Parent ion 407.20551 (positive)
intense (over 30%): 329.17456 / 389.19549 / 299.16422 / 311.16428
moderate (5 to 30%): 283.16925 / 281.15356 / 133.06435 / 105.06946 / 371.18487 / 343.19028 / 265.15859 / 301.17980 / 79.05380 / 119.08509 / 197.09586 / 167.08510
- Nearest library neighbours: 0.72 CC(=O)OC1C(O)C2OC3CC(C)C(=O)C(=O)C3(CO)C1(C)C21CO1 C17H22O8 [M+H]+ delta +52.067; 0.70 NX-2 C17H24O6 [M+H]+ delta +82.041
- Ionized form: [M+H]+
- Formulas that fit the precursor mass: C22H30O7 (-2.3 ppm), C24H24F2N4 (+3.3 ppm), C20H29F3O5 (+3.8 ppm), C13H24F2N10O3 (-4.6 ppm); 52 CHNOPSFCl formulas within 5 ppm
- what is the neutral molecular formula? C22H30O7
- Structure, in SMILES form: C1CC(OC(C)=O)C23COC(O)(C(O)C2C1(C)C)C12C(=O)C(=C)C(CCC31)C2O
- Annotated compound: Lasiokaurin
- State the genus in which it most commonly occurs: Isodon
- Which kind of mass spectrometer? Orbitrap ID-X
- CE: merged NCE 15/20/60
